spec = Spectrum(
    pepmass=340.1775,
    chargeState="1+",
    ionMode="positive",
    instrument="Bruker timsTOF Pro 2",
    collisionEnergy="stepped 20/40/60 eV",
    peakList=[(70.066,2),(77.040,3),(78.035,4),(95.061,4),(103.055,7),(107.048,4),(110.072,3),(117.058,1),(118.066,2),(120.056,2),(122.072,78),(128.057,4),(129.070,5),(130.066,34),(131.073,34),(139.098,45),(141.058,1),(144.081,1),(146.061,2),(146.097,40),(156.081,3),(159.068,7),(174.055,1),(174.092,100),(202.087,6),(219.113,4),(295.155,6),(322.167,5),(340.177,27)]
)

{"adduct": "[M+H]+", "precursor_ion": "C18H22N5O2+", "fragments": "202.087 C12H12NO2+; 174.092 C11H12NO+; 159.068 C8H7N4+; 146.097 C10H12N+; 139.098 C6H11N4+; 131.073 C9H9N+; 130.066 C9H8N+; 122.072 C6H8N3+", "formula": "C18H21N5O2", "groups": "amide; benzene ring; indole", "smiles": "CCOc1cccc2[nH]cc(CC(=O)NC3(c4nnc[nH]4)CCC3)c12"}
